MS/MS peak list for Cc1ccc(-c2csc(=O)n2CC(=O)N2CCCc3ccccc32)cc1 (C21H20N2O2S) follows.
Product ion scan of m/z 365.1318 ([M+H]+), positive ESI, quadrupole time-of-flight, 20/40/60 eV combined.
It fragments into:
# LARGE, above 30% of base peak
176.0534 [C10H10NS+], 204.0486 [C11H10NOS+], 232.0436 [C12H10NO2S+]
# MEDIUM, 5-30%
149.0423, 134.0188, 105.0703 [C8H9+], 148.0345, 178.0502
CCS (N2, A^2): 176.5
